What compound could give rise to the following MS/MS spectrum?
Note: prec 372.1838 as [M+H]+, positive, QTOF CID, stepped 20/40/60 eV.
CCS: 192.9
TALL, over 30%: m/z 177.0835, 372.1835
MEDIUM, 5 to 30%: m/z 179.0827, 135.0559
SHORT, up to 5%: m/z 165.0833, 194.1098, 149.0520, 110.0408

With [M+H]+ as the ion type, we get M = 372.1838 - 1.0073 = 371.1765.
Of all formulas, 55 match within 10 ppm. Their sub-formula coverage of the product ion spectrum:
C16H23F2N5O3 -1.0 ppm, 100%
C19H22FN5O2 +2.1 ppm, 100%
C17H27FN3O3P -2.4 ppm, 100%
C18H27ClFN3O2 -2.9 ppm, 100%
C16H26FN5O2S -7.0 ppm, 100%
C19H22FN5O2 and C16H23F2N5O3 tie on the fragments. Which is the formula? C19H22FN5O2 (+2.1 ppm, RDBE 11).
Fragment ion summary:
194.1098 C10H13FN3+, loss of C9H10N2O2
179.0827 C9H11N2O2+, loss of C10H12FN3
177.0835 C10H10FN2+, loss of C9H13N3O2
165.0833 C9H10FN2+, loss of C10H13N3O2
149.0520 C8H6FN2+, loss of C11H17N3O2
These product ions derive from c1cc2nc(CCNC(=O)c3n[nH]c4c3CC(C)OC4C)n(C)c2cc1F, molecular formula C19H22FN5O2.
